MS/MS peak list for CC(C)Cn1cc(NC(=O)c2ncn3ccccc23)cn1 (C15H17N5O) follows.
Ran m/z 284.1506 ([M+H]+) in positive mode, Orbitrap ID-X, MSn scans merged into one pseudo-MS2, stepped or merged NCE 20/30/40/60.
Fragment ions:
high: 90.0338 [C6H4N+] / 145.0395 [C8H5N2O+] / 163.0501 / 284.1504 [C15H18N5O+]
mid: 63.0229 / 64.0181 [C4H2N+] / 65.0385 / 81.0334 / 117.0446 [C7H5N2+] / 135.0552 [C7H7N2O+]
low: 57.0697 [C4H9+] / 228.0879 [C11H10N5O+]
